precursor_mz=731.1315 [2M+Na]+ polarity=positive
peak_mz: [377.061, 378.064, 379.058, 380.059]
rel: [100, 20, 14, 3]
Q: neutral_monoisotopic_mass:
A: 354.0708
Q: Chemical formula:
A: C15H18N2O4S2
Q: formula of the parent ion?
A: C30H36N4NaO8S4+
Q: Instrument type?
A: Bruker timsTOF Pro 2
Q: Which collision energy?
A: 20 eV
Q: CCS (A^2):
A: 250.7
